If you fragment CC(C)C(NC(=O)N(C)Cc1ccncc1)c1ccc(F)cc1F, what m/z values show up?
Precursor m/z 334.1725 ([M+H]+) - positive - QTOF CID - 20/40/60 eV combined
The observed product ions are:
+++, 30-100%:
121.0763 [C7H9N2+] 127.0357 [C7H5F2+] 334.1728 [C18H22F2N3O+]
++, 5-30%:
80.0495 [C5H6N+] 94.0652 [C6H8N+] 107.0605 [C6H7N2+] 165.0902 [C8H11N3O+] 166.0973 [C8H12N3O+]
+, 0-5%:
93.0574 [C6H7N+] 109.0524 [C6H7NO+] 123.0919 [C7H11N2+] 141.0514
